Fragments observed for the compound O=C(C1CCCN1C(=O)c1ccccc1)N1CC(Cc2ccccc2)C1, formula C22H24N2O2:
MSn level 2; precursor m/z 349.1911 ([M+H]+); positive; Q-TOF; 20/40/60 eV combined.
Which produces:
* 91.055   100
* 105.071   50
* 126.042   7
* 149.061   11
* 170.012   6
CCS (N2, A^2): 269.2
